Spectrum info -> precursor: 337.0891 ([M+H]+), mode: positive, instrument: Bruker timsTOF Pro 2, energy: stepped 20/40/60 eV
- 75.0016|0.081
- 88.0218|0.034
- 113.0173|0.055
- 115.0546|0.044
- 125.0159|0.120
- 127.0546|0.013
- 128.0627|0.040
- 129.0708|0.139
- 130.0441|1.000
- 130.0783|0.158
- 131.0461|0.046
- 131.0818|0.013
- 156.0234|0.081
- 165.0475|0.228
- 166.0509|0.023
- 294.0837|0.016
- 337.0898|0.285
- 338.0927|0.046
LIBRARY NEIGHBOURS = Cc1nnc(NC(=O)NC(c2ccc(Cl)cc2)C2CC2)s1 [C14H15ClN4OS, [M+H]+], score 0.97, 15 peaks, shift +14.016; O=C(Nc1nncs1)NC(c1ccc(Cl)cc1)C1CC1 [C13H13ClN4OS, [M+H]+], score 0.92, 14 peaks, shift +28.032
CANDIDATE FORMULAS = C12H12N6O6 (0.0 ppm), C10H21ClO10 (-1.5 ppm), C12H24Cl2FO3P (-1.8 ppm), C15H17ClN4OS (+2.0 ppm), C14H14FN4O3P (+9.1 ppm); 101 CHNOPSFCl formulas within 10 ppm
FORMULA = C15H17ClN4OS
FRAGMENTS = 156.0234 C5H6N3OS+; 130.0783 C10H10+; 130.0441 C4H8N3S+; 129.0708 C10H9+; 125.0159 C7H6Cl+
SMILES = CCc1nnc(NC(=O)NC(c2ccc(Cl)cc2)C2CC2)s1
